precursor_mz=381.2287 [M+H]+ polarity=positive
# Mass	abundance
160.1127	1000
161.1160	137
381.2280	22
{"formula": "C22H28N4O2", "fragments": "160.1127 C11H14N+", "name": "N-methyl-4-(morpholin-4-yl)-N-{[2-(pyrrolidin-1-yl)phenyl]methyl}pyridine-2-carboxamide", "smiles": "c1cc(N2CCOCC2)cc(C(=O)N(C)Cc2ccccc2N2CCCC2)n1", "instrument": "Bruker timsTOF Pro 2", "collision_energy": "20 eV", "ccs": "196.3"}
